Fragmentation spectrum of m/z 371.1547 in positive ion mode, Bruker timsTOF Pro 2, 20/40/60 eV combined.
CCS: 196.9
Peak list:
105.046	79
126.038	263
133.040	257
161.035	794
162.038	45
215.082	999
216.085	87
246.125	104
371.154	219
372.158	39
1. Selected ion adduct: [M+H]+
2. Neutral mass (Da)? 370.1463
3. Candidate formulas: C16H20F6N2O (-1.5 ppm), C20H28Cl2O2 (+2.1 ppm), C19H22N4O2S (+2.9 ppm), C15H27FO7S (+3.4 ppm); 91 CHNOPSFCl formulas within 10 ppm
4. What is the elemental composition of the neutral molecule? C19H22N4O2S
5. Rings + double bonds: 11
6. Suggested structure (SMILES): Cc1csc(CCN(C)C(=O)c2ccc3c(c2)[nH]c(=O)n3CC2CC2)n1
